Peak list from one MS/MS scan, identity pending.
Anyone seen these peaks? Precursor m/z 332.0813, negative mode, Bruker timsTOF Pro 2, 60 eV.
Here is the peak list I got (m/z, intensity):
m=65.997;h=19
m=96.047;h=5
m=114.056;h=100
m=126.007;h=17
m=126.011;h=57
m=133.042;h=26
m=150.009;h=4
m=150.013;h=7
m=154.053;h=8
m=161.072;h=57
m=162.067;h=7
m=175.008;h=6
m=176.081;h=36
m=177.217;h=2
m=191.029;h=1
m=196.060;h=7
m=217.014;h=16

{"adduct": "[M-H]-", "formula": "C16H16ClN3O3", "smiles": "Cc1c(C(=O)N2CCCC2C(=O)O)cnn1-c1cccc(Cl)c1"}
